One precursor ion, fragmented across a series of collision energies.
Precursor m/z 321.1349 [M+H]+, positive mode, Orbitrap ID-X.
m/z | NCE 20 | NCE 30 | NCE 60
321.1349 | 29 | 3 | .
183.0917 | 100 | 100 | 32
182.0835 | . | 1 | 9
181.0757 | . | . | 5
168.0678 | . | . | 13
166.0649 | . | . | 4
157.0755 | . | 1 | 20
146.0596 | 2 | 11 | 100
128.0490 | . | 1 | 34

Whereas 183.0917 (C12H11N2+) is the most intense fragment under gentle conditions, 146.0596 (C9H8NO+) prevails under harsh ones.
Propose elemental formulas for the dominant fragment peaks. 183.0917 C12H11N2+; 168.0678 C11H8N2+; 157.0755 C10H9N2+; 146.0596 C9H8NO+; 128.0490 C9H6N+
State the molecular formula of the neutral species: C18H16N4O2
In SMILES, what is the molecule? NC(=O)c1cc(OC2CN(c3ccc4ccccc4n3)C2)ccn1
